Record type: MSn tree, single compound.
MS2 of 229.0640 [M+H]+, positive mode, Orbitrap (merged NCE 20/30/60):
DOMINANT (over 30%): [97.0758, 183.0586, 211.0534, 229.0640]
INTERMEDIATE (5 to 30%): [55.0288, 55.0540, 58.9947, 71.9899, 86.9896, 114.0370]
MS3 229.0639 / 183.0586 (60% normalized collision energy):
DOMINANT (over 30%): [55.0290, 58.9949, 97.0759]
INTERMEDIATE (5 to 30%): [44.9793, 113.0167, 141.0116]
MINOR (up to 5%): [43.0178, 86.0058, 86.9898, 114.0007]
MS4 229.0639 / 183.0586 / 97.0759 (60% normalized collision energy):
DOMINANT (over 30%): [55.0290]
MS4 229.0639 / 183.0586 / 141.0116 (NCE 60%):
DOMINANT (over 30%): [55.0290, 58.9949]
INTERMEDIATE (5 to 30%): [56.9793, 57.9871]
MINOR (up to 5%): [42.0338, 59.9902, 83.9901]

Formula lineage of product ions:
C9H13N2O3S+, minus CH2O2 gives C8H11N2OS+, minus C3H2OS gives C5H9N2+
C9H13N2O3S+, minus CH2O2 gives C8H11N2OS+, minus C3H6 gives C5H5N2OS+
Which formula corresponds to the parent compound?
C9H12N2O3S
Structure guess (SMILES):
O=C(O)CC1SC(N2CCCC2)=NC1=O
